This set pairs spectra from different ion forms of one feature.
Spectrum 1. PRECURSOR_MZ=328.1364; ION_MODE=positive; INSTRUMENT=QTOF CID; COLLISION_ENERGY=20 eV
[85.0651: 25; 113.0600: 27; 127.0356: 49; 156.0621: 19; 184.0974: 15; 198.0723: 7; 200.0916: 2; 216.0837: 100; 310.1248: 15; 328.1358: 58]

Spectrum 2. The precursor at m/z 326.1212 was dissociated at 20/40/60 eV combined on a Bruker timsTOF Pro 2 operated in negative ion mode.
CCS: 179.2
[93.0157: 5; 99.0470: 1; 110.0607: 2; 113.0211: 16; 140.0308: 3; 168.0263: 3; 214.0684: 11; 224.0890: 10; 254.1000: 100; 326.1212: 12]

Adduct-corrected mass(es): 327.1291 from 328.1364 as [M+H]+; 327.1285 from 326.1212 as [M-H]-.
1. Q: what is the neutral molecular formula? C16H19F2NO4
2. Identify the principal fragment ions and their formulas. from the [M-H]- precursor, 254.1000 C13H14F2NO2-, 224.0890 C12H12F2NO-, 214.0684 C10H10F2NO2-, 168.0263 C8H4F2NO-, 113.0211 C6H3F2-
3. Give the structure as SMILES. O=C(O)CCN(Cc1ccc(F)c(F)c1)C(=O)C1CCCOC1
